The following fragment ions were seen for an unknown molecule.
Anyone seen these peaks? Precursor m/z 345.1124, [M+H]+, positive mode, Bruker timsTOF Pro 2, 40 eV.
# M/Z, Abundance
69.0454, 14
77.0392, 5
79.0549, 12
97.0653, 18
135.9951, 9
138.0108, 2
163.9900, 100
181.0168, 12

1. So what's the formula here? C17H17ClN4O2
2. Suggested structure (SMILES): N#Cc1ccc(C(=O)NC2CC(Cn3ccnc3)CC2O)cc1Cl
3. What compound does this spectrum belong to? rac-3-chloro-4-cyano-N-[(1R,2R)-2-hydroxy-4-[(1H-imidazol-1-yl)methyl]cyclopentyl]benzamide
